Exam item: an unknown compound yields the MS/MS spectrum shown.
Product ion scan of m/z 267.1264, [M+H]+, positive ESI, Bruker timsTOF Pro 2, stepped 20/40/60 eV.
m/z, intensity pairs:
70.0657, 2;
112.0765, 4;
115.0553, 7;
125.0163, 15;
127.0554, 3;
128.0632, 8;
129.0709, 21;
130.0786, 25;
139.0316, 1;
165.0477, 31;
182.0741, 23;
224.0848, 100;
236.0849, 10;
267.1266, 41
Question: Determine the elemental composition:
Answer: C14H19ClN2O
Question: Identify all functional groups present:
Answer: amide; secondary amine; benzene ring; pyrrolidine; aryl chloride
Question: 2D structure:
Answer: CNCCC(=O)N1CCCC1c1ccccc1Cl
